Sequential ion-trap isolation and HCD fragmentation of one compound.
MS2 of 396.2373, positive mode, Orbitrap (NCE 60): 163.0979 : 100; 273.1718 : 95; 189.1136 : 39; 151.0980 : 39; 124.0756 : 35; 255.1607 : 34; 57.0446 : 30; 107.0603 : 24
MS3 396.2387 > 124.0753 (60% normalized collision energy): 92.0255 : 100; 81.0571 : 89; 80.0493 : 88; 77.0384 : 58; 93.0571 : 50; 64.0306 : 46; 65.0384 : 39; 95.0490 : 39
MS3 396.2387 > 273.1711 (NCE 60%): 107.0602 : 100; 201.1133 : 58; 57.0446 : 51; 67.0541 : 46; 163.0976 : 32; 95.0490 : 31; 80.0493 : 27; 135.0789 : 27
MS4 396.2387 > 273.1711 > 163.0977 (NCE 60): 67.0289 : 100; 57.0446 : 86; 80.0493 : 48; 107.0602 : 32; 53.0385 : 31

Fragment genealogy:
C22H30N5O2+ -(C15H20N4O)-> C7H10NO+
C22H30N5O2+ -(C7H9NO)-> C15H21N4O+ -(C7H10O)-> C8H11N4+
1. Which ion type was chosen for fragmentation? [M+H]+
2. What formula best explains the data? C22H29N5O2
3. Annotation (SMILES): COc1cccc(NC(=O)CCC2CCN(c3cc(NC4CC4)ncn3)CC2)c1
